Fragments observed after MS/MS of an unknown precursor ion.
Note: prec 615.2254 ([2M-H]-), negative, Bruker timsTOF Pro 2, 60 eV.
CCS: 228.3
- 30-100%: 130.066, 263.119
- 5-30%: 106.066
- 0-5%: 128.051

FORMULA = C18H16N2O3
SMILES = O=C(O)Cc1cccc(NC(=O)Cc2c[nH]c3ccccc23)c1
